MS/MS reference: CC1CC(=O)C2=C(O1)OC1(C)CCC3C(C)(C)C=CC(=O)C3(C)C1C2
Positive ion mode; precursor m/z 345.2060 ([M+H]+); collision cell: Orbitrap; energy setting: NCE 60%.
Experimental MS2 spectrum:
119.086:1000, 145.101:991, 105.070:979, 69.033:944, 99.008:713, 159.117:653, 133.101:617, 43.018:603
